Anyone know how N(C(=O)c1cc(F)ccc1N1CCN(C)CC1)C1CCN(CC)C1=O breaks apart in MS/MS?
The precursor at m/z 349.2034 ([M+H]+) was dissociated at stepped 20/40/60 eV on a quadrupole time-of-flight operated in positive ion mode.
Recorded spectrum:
#m/e,Rel. Int.,ion
86.0614,143,C4H8NO+
109.0460,26,C7H6F+
135.0494,64,C8H6FN+
148.0566,44,C9H7FN+
149.0631,23,C9H8FN+
150.0722,66,C9H9FN+
162.0719,50,C10H9FN+
164.0520,75,C9H7FNO+
164.0878,33,C10H11FN+
176.0865,25,C11H11FN+
178.0675,165,C10H9FNO+
192.0834,47,C11H11FNO+
203.0989,168,C12H12FN2+
221.1095,174,C12H14FN2O+
349.2045,999,C18H26FN4O2+
